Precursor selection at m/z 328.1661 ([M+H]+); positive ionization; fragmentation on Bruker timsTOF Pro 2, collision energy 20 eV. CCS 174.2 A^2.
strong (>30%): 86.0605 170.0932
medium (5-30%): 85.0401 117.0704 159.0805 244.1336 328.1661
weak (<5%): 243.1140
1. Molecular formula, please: C18H21N3O3
2. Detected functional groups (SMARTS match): amide; benzene ring; morpholine
3. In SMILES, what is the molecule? Cc1nnc(C2COCCN2C(=O)CCC=Cc2ccccc2)o1
